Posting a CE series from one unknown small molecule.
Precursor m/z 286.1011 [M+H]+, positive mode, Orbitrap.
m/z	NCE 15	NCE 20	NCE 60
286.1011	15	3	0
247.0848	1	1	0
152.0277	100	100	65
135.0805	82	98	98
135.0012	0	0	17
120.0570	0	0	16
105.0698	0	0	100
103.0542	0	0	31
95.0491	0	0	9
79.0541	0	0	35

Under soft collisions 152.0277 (C6H6N3S+) leads; under hard collisions 105.0698 (C8H9+) leads.
{"fragments": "152.0277 C6H6N3S+; 135.0805 C9H11O+; 135.0012 C6H3N2S+; 120.0570 C8H8O+; 105.0698 C8H9+; 103.0542 C8H7+; 79.0541 C6H7+", "formula": "C15H15N3OS", "smiles": "COc1ccc(C(C)Nc2ncnc3sccc23)cc1"}
